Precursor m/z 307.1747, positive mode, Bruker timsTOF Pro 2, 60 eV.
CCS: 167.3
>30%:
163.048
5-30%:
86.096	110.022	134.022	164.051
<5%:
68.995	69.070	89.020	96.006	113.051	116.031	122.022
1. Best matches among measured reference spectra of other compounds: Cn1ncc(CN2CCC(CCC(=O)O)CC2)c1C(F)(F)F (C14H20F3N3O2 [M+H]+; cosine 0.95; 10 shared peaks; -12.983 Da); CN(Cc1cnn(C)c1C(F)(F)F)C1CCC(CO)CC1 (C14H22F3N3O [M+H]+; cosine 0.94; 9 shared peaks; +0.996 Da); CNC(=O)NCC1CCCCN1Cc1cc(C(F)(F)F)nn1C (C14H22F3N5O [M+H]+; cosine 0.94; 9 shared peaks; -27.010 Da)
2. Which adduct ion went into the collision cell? [M+H]+
3. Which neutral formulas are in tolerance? C15H25ClF2N2 (0.0 ppm), C13H21F3N4O (+2.2 ppm), C12H23FN4O4 (-9.5 ppm); 17 CHNOPSFCl formulas within 10 ppm
4. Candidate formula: C13H21F3N4O
5. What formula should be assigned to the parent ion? C13H22F3N4O+
6. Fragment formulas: 163.048 C6H6F3N2+; 134.022 C5H3F3N+; 86.096 C5H12N+; 68.995 CF3+
7. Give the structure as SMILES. CCC(C)C(N)C(=O)N(C)Cc1cn(C)nc1C(F)(F)F
